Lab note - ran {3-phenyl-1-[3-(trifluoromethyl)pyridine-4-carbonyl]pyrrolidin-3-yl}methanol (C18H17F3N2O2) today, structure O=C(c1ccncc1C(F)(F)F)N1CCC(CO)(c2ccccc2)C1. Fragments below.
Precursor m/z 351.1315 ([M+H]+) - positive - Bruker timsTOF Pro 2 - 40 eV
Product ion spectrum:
MZ	Relative intensity
91.0546	173
128.0310	46
131.0859	22
145.0890	41
146.0969	148
147.0295	32
148.0373	999
156.0255	61
158.0969	36
176.1074	151
196.0448	41
253.1143	33
300.1073	29
351.1320	118
CCS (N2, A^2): 181.9
